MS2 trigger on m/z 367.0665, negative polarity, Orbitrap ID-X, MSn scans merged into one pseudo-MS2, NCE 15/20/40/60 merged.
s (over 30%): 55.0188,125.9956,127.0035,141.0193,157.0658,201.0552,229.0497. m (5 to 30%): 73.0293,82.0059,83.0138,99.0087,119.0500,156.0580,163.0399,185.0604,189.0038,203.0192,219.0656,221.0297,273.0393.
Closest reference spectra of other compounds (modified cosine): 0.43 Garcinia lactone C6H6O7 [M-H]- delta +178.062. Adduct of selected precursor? [M-H]-. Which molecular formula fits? C16H16O10. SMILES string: COC(=O)C(O)(CC(=O)O)C(OC(=O)C=Cc1ccc(O)cc1)C(=O)O. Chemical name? 3-hydroxy-2-[(E)-3-(4-hydroxyphenyl)prop-2-enoyl]oxy-3-methoxycarbonylpentanedioic acid.
